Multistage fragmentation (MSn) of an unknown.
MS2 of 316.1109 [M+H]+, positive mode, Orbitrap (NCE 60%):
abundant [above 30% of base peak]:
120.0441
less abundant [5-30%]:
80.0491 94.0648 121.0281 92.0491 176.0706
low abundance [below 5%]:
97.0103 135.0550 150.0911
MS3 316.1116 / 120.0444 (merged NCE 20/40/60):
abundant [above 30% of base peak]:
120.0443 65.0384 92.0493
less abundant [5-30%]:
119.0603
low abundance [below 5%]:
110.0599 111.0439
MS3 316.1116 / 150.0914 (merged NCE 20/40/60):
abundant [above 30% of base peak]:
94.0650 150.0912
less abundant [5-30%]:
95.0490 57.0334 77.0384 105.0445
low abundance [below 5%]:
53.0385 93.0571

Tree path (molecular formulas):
C16H18N3O2S+, minus C9H12N2OS gives C7H6NO+
C16H18N3O2S+, minus C7H6N2OS gives C9H12NO+
Formula: C16H17N3O2S
Smiles: c1cc(C)c(C=NNC(=O)c2ccc(NC(=O)CC)cc2)s1
